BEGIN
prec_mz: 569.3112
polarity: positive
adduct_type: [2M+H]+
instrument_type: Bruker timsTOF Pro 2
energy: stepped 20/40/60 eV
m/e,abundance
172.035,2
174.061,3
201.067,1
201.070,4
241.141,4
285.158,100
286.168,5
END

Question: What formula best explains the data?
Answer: C17H20N2O2
Question: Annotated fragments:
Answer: 285.158 C17H21N2O2+
Question: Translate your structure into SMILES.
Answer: CC(C)(CNC(=O)c1cccc2cc(O)ncc12)C1CC1
